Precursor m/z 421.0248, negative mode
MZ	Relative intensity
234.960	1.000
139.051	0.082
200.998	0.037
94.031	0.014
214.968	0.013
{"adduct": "[M+HCOO]-", "formula": "C15H12ClF3N2O2S", "precursor_ion": "C16H13ClF3N2O4S-", "fragments": "234.960 C9H3ClF3S-, 139.051 C6H7N2O2-", "smiles": "NC(=O)C1CCN(C(=O)c2sc3cc(C(F)(F)F)ccc3c2Cl)C1", "instrument": "Bruker timsTOF Pro 2", "collision_energy": "60 eV", "ccs": "189.7"}
